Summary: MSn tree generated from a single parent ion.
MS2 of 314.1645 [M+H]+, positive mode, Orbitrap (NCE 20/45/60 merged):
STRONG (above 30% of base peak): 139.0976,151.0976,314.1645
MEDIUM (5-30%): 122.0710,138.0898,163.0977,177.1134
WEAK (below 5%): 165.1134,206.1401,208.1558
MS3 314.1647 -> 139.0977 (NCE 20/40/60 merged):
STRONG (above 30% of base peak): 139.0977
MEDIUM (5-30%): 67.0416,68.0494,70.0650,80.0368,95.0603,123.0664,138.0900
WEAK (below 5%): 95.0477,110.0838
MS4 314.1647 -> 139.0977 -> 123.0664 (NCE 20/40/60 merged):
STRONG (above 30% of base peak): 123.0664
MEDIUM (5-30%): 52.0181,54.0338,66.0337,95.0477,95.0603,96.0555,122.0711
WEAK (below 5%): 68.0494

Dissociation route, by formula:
C13H24N5O2S+ -(C7H13NO2S)-> C6H11N4+ -(CH4)-> C5H7N4+
formula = C13H23N5O2S
smiles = CCCS(=O)(=O)N1CCN(c2cc(N(C)C)cnn2)CC1
